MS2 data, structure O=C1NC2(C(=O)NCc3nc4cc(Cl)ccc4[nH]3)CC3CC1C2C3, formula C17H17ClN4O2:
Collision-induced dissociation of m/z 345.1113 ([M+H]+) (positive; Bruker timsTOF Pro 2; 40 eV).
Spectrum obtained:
91.055(3)|93.070(6)|95.049(4)|108.081(3)|136.076(50)|153.102(2)|165.022(100)|182.048(19)|345.111(8)
